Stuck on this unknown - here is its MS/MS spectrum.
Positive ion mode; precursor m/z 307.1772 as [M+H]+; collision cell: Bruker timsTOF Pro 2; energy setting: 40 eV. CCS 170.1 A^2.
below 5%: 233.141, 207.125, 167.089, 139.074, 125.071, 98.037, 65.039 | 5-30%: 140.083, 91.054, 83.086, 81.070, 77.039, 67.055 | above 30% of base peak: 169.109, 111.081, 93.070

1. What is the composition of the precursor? C15H23N4O3+
2. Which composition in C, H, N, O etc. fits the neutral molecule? C15H22N4O3
3. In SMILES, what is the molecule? CC1(C(=O)N2CCCC(c3nc(=O)[nH][nH]3)C2)CC2CCC1O2
